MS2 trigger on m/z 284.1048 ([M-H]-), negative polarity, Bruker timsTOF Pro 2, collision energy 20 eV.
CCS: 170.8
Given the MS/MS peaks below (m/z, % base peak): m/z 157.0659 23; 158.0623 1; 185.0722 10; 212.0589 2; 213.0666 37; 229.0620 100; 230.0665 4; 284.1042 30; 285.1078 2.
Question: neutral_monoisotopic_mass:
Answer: 285.1113
Question: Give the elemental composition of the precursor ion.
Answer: C15H14N3O3-
Question: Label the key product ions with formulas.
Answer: 157.0659 C11H9O-
Question: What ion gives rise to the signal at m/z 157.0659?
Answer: C11H9O-
Question: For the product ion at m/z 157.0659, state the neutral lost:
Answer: C4H5N3O2
Question: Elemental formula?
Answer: C15H15N3O3
Question: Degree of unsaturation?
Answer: 10
Question: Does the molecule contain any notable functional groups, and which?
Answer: amide; benzene ring; furan
Question: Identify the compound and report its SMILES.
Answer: N(C(=O)c1oc2ccc(C)cc2c1C)c1nonc1CC
